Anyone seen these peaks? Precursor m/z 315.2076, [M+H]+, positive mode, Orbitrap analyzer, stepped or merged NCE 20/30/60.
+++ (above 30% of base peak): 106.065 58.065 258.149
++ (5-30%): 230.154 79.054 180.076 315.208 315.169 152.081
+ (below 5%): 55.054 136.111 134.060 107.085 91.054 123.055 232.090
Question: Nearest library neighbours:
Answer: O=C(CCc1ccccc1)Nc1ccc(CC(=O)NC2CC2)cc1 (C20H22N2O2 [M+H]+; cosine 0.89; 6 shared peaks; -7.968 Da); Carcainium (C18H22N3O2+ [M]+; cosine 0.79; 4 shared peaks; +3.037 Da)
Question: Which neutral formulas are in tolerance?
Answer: C17H31O3P (-2.4 ppm), C10H28FN6O2P (+2.5 ppm), C19H26N2O2 (+2.8 ppm); 12 CHNOPSFCl formulas within 5 ppm
Question: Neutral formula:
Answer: C19H26N2O2
Question: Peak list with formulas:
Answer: 258.149 C16H20NO2+, 230.154 C15H20NO+, 106.065 C7H8N+, 79.054 C6H7+, 58.065 C3H8N+
Question: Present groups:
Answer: amide; benzene ring
Question: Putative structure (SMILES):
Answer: O=C(CCC1CCCC1)Nc1ccc(CC(=O)NC2CC2)cc1
